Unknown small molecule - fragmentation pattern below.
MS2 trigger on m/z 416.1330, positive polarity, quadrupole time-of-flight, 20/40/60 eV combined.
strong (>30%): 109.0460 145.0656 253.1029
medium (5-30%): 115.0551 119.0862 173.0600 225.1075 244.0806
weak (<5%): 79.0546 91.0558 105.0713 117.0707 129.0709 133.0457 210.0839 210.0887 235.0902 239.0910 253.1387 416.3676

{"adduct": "[M+H]+", "formula": "C22H22FNO4S", "smiles": "Cc1ccc2c(CC(=O)N(Cc3ccc(F)cc3)C3CCS(=O)(=O)C3)coc2c1"}
